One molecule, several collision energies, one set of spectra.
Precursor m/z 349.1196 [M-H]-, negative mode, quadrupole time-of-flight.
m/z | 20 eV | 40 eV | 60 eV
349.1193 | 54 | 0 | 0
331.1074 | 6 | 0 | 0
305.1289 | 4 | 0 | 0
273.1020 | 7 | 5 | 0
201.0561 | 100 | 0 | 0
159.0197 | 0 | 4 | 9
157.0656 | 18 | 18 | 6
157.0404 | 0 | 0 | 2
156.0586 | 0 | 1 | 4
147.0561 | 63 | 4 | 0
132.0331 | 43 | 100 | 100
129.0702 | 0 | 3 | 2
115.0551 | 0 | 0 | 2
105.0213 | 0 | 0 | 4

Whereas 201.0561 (C12H9O3-) is the most intense fragment under gentle conditions, 132.0331 (C7H4N2O-) prevails under harsh ones.
What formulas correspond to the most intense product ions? 201.0561 C12H9O3-, 157.0656 C11H9O-, 147.0561 C8H7N2O-, 132.0331 C7H4N2O-. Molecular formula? C20H18N2O4. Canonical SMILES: C1c2ccccc2CC1(CC(=O)Nc1cc(C#N)ccc1OC)C(=O)O.
